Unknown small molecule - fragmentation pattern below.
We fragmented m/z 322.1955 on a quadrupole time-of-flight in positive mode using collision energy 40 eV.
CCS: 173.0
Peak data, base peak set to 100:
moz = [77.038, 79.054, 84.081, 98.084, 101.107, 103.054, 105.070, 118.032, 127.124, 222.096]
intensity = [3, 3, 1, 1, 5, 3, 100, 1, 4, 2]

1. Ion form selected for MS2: [M+H]+
2. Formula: C17H27N3OS
3. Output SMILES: Cc1ccc(CSCC(=O)NCCN2CCN(C)CC2)cc1
4. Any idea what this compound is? 2-{[(4-methylphenyl)methyl]sulfanyl}-N-[2-(4-methylpiperazin-1-yl)ethyl]acetamide
